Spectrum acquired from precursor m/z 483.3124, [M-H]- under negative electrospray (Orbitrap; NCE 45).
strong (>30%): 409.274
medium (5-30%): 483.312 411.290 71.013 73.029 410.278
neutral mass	484.3189
formula	C30H44O5
fragments	411.290 C27H39O3-, 409.274 C27H37O3-, 71.013 C3H3O2-
smiles	C=C(C)C1CC=C2C(=CCC3(C)C(C(CCC=C(C)C)C(=O)O)C(O)CC23C)C1(C)CCC(=O)O
name	Poricoic acid B
reported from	Wolfiporia extensa
